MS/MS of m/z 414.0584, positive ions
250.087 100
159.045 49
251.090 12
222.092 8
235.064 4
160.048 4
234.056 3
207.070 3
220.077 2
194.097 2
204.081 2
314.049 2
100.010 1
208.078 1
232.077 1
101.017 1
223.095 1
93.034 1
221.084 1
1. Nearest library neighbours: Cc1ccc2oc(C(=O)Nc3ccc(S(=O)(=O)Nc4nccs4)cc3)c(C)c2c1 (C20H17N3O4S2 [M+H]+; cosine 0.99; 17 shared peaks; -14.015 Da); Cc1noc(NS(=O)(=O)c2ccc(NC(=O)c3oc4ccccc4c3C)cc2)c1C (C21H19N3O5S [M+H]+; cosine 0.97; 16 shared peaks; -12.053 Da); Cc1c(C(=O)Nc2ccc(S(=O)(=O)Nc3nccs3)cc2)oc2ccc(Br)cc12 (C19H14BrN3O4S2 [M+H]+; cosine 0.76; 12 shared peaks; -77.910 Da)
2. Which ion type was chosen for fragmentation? [M+H]+
3. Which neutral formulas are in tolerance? C11H8F5N7O5 (+1.0 ppm), C19H15N3O4S2 (+1.8 ppm), C14H17ClFNO10 (-3.3 ppm), C14H15F4N3O3S2 (+4.9 ppm); 238 CHNOPSFCl formulas within 10 ppm
4. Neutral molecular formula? C19H15N3O4S2
5. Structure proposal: O=C(Nc1ccc(S(=O)(=O)Nc2nccs2)cc1)c1oc2ccccc2c1C
6. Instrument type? Bruker timsTOF Pro 2
7. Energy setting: 40 eV
8. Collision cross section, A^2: 206.5
